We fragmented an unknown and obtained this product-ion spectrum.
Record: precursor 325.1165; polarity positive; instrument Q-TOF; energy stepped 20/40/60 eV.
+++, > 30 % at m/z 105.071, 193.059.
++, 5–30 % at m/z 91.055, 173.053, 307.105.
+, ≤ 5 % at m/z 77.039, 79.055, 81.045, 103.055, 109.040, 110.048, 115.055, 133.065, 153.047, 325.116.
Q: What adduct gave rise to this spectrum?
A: [M+H]+
Q: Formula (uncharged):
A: C16H15F3N2O2
Q: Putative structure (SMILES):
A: O=C(CCc1ccccc1)Nc1cccn(CC(F)(F)F)c1=O
